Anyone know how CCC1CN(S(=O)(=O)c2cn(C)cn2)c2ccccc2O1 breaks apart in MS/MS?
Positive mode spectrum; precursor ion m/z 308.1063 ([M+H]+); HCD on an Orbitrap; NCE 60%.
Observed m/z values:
55.054[0.04] C4H7+,80.049[0.14] C5H6N+,103.054[0.05] C8H7+,106.065[0.04] C7H8N+,108.044[0.57] C6H6NO+,109.052[0.24] C6H7NO+,120.044[1.00] C7H6NO+,120.081[0.02] C8H10N+,121.052[0.06] C7H7NO+,131.049[0.18] C9H7O+,133.052[0.03] C8H7NO+,134.060[0.11] C8H8NO+,148.076[0.53] C9H10NO+,162.091[0.02] C10H12NO+,163.099[0.36] C10H13NO+
